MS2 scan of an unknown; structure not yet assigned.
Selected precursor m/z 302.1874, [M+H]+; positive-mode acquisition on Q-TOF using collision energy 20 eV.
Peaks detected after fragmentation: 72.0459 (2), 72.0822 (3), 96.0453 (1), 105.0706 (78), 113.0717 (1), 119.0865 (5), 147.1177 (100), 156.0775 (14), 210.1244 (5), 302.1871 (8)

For [M+H]+ the neutral molecule weighs 302.1874 - 1.0073 = 301.1801.
17 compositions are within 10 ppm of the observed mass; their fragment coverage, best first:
C14H24FN3O3 -0.2 ppm, 97%
C17H23N3O2 +3.6 ppm, 97%
C14H27N3O2S -7.6 ppm, 97%
C12H24ClN7 +6.5 ppm, 96%
C10H20FN9O +8.8 ppm, 91%
Fragment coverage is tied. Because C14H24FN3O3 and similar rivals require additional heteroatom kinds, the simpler C17H23N3O2 is chosen (+3.6 ppm; RDBE 8).
Working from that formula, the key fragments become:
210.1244 C10H16N3O2+, loss of C7H8
156.0775 C6H10N3O2+, loss of C11H14
147.1177 C11H15+, loss of C6H9N3O2
105.0706 C8H9+, loss of C9H15N3O2
72.0822 C4H10N+, loss of C13H14N2O2
Hence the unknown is C(C)(C)C(NC(=O)NCc1cc(C)no1)c1ccccc1C, corresponding to C17H23N3O2.
